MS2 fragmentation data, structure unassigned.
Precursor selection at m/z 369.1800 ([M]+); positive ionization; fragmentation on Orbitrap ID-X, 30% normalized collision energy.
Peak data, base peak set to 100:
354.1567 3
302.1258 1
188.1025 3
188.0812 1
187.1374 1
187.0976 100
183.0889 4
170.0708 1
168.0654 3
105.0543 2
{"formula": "C19H23N5O3", "class": "Diazanaphthalenes / Benzodiazines", "groups": "methoxy; aniline nitrogen; benzene ring; pyrimidine", "name": "trimetrexate", "smiles": "COc1cc(NCc2ccc3nc(N)nc(N)c3c2C)cc(OC)c1OC"}
